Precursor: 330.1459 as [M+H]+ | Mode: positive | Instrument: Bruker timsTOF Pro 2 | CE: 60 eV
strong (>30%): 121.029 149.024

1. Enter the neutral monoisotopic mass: 329.1376
2. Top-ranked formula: C17H19N3O4
3. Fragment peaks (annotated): 149.024 C8H5O3+, 121.029 C7H5O2+
4. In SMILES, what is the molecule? Cc1nnc(CC2CCC(NC(=O)c3ccc4c(c3)OCO4)C2)o1
